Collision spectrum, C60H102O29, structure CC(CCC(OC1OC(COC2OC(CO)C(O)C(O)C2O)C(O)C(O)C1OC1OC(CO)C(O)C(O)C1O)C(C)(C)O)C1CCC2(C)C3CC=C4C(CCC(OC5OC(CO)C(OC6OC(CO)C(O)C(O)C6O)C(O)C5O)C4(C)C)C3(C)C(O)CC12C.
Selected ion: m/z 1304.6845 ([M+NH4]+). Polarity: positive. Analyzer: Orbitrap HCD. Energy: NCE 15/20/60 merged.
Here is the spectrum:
<pre>
pic 441.376 intensité 39
pic 423.365 intensité 39
pic 325.115 intensité 100
</pre>
